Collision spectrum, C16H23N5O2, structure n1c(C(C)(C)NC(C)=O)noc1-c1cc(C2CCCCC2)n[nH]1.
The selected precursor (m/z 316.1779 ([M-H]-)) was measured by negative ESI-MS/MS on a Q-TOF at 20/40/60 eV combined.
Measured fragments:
major: m/z 149.109 [C9H13N2-] / 217.109 [C11H13N4O-] / 316.178 [C16H22N5O2-]
moderate: m/z 174.103 / 190.099 / 256.156 [C14H18N5-]
CCS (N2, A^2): 190.6
